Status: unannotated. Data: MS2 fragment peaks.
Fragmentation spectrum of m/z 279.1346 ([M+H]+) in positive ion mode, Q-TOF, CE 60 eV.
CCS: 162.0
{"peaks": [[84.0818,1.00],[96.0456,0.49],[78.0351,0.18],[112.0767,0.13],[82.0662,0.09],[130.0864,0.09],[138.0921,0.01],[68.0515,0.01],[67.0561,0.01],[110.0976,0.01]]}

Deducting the [M+H]+ adduct from the precursor gives 279.1346 - 1.0073 = 278.1273 Da.
Within 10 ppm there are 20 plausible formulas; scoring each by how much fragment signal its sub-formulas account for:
C11H19FN2O5 -1.7 ppm, 99%
C14H18N2O4 +2.4 ppm, 99%
C8H19N6O3P +6.1 ppm, 99%
Parsimony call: C14H18N2O4 (+2.4 ppm, RDBE 7) beats C11H19FN2O5, which covers the fragments equally but needs more heteroatom kinds.
Product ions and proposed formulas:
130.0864 C6H12NO2+, loss of C8H7NO2
112.0767 C6H10NO+, loss of C8H9NO3
96.0456 C5H6NO+, loss of C9H13NO3
84.0818 C5H10N+, loss of C9H9NO4
82.0662 C5H8N+, loss of C9H11NO4
78.0351 C5H4N+, loss of C9H15NO4
Product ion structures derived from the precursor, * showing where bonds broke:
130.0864 *N1CCC(C)(C(=O)O)C1
96.0456 *n1ccccc1=O
84.0818 *N1CCC(*)(C)C1
82.0662 *N1CCC(*)(C)C1
Record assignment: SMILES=CC1(C(=O)O)CCN(C(=O)CCn2ccccc2=O)C1; formula=C14H18N2O4
